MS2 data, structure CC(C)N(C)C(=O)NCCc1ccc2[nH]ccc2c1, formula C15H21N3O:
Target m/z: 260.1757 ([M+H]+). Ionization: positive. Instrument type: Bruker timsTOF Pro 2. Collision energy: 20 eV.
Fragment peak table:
- 74.0965; 13 C4H12N+
- 100.0760; 100 C5H10NO+
- 144.0812; 35 C10H10N+
- 187.0876; 4 C11H11N2O+
- 260.1763; 26 C15H22N3O+
